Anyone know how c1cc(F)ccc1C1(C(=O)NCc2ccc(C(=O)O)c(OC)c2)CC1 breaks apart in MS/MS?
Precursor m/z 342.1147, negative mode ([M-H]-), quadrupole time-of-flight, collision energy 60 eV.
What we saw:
  185.0046;12
  160.0401;12 <C9H6NO2->
  144.0451;35 <C9H6NO->
  133.0439;14 <C9H6F->
  132.0448;70 <C8H6NO->
  104.0509;14 <C7H6N->
  95.0307;100 <C6H4F->
CCS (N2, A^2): 185.9
